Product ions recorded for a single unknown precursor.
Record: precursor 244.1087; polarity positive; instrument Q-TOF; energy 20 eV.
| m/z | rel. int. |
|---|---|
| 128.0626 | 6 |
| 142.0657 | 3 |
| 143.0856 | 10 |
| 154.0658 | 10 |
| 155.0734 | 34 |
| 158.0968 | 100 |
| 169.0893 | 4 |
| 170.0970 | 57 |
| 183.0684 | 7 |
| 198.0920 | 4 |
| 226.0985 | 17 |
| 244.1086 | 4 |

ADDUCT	[M+H]+
FRAGMENTS	226.0985 C13H12N3O+
FORMULA	C13H13N3O2
SMILES	OC(=O)c1nnn(-c2ccc(C)cc2)c1C1CC1
